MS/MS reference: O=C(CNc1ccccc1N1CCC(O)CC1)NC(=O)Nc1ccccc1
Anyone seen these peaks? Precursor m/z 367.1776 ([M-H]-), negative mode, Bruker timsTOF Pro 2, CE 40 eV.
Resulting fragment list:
strong (>30%): 248.141 [C13H18N3O2-]
medium (5-30%): 117.048 [C7H5N2-] 147.056 [C8H7N2O-] 230.130 [C13H16N3O-] 293.110
weak (<5%): 164.082 [C8H10N3O-]
